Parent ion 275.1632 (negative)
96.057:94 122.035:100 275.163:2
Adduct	[M-H]-
Neutral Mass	276.1699
Candidate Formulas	C15H23F3O (+1.4 ppm), C13H20N6O (+2.2 ppm), C18H22F2 (+5.5 ppm), C12H24N2O5 (+7.1 ppm), C17H24O3 (-7.5 ppm); 13 CHNOPSFCl formulas within 10 ppm
Formula	C13H20N6O
Fragments	122.035 C5H4N3O-; 96.057 C4H6N3-
Smiles	CCC(C)n1ncc(NC(=O)Nc2cc(C)n[nH]2)c1C
Instrument	Bruker timsTOF Pro 2
Collision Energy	20 eV
Ccs	173.8
